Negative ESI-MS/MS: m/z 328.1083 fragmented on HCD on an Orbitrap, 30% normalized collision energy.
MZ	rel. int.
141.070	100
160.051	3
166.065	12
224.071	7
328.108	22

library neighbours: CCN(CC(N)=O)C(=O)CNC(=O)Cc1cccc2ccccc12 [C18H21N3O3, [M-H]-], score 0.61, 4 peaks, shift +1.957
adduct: [M-H]-
candidate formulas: C20H15N3O2 (-2.6 ppm), C13H20F4NO2P (-3.7 ppm), C14H20ClN3O4 (+4.1 ppm), C14H20ClF4NO (-4.2 ppm), C12H22ClF2N3OS (+4.7 ppm); 28 CHNOPSFCl formulas within 5 ppm
formula: C20H15N3O2
fragments: 166.065 C12H8N-, 160.051 C8H6N3O-, 141.070 C11H9-
rdbe: 15
smiles: c1cccnc1-c1cc(NC(=O)Cc2cccc3ccccc23)on1
name: 2-(NAPHTHALEN-1-YL)-N-[3-(PYRIDIN-2-YL)-1,2-OXAZOL-5-YL]ACETAMIDE
